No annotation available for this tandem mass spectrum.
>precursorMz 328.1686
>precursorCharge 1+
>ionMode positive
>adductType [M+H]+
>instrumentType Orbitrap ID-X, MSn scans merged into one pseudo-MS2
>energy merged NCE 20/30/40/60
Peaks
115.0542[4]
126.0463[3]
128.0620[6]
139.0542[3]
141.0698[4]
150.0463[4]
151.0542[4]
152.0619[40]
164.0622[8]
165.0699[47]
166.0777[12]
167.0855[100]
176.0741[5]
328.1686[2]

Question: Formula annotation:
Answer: C23H21NO
Question: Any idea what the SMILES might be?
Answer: O=C(NC(c1ccccc1)c1ccccc1)C1CC1c1ccccc1
